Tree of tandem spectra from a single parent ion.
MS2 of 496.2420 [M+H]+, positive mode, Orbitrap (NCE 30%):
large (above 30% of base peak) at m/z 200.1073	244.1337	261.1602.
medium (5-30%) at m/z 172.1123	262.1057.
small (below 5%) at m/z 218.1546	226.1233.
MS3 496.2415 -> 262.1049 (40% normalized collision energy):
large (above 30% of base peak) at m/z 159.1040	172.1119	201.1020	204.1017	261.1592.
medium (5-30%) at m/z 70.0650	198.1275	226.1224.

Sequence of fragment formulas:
C25H33F3N3O4+ -(C13H18N2O2)-> C12H15F3NO2+
{"formula": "C25H32F3N3O4", "smiles": "CC(Cc1cc2c(c(C(N)=O)c1)N(CCCO)CC2)NCCOc1ccccc1OCC(F)(F)F", "name": "Silodosin"}
